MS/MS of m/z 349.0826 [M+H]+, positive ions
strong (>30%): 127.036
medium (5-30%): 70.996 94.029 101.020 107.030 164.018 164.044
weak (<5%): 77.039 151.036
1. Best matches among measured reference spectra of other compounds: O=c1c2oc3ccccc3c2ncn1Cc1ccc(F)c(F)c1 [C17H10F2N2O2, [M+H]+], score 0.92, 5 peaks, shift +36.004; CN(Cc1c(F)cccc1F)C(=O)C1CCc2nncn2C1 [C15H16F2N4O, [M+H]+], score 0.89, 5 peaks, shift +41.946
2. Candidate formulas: C13H26Cl2O2S2 (+0.6 ppm), C9H21N2O8PS (-0.9 ppm), C17H14F2N2O2S (+2.6 ppm); 118 CHNOPSFCl formulas within 10 ppm
3. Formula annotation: C17H14F2N2O2S
4. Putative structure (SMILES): c1c(CN(C)C(=O)Cc2csc(-c3ccoc3)n2)ccc(F)c1F
5. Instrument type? Bruker timsTOF Pro 2
6. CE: 60 eV
7. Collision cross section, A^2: 178.3
